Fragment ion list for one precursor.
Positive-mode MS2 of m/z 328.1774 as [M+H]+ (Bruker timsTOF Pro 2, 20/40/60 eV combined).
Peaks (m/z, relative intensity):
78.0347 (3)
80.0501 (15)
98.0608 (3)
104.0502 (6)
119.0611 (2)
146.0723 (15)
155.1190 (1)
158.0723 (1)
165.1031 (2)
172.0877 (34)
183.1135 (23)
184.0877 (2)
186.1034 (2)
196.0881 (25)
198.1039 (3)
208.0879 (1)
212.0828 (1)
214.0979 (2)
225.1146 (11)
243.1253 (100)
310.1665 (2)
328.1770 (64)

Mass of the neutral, [M+H]+ basis: 328.1774 - 1.0073 = 327.1701 Da
Considering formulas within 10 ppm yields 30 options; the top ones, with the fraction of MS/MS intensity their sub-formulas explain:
C17H21N5O2 +1.8 ppm, 100%
C9H25N7O4S +3.8 ppm, 73%
C12H22ClN9 +4.4 ppm, 72%
C15H20F3N5 +9.3 ppm, 83%
m/z 310.1665 fits C17H20N5O+ from C17H21N5O2 but has no sub-formula in C15H20F3N5.
Given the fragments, C17H21N5O2 is the most plausible formula (+1.8 ppm; RDBE 10).
With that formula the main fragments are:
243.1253 C13H15N4O+, loss of C4H7NO
225.1146 C13H13N4+, loss of C4H9NO2
196.0881 C12H10N3+, loss of C5H12N2O2
183.1135 C9H15N2O2+, loss of C8H7N3
172.0877 C10H10N3+, loss of C7H12N2O2
146.0723 C8H8N3+, loss of C9H14N2O2
80.0501 C5H6N+, loss of C12H16N4O2
Putative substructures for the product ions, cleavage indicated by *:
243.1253 *CN1CC(O)CC1c1n[nH]c(-c2ccccc2)n1
225.1146 *CN1CC(*)CC1c1n[nH]c(-c2ccccc2)n1
183.1135 *C1CC(O)CN1CC(=O)NC1CC1
172.0877 *CC(*)c1n[nH]c(-c2ccccc2)n1
The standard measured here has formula C17H21N5O2 and structure O=C(CN1CC(O)CC1c1n[nH]c(-c2ccccc2)n1)NC1CC1.
